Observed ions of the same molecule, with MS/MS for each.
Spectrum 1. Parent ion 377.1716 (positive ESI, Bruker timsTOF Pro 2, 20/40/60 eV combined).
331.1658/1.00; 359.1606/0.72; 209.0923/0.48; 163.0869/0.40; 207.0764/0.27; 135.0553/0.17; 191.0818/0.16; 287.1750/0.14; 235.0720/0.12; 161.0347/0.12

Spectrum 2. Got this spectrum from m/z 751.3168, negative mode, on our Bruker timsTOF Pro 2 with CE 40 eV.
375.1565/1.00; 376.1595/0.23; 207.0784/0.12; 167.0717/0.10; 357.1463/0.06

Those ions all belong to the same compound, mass 376.1643 from 377.1716 as [M+H]+, 376.1620 from 751.3168 as [2M-H]-.
What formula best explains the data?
C19H24N2O6
List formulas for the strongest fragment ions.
from the [M+H]+ precursor, 359.1606 C19H23N2O5+, 331.1658 C18H23N2O4+, 209.0923 C10H13N2O3+, 207.0764 C10H11N2O3+, 163.0869 C9H11N2O+
Suggested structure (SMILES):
COc1cc(NC(=O)CC2(C(=O)O)CCCCC2)ccc1N1CCOC1=O
